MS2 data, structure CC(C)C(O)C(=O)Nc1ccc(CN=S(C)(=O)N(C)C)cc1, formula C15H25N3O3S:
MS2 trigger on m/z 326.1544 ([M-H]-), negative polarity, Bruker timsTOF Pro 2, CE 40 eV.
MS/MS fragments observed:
78.0009:78 81.0429:4 121.0441:100 132.0420:18 132.0456:6 133.0503:11 149.1084:12 267.0803:23
Ion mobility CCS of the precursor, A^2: 205.0
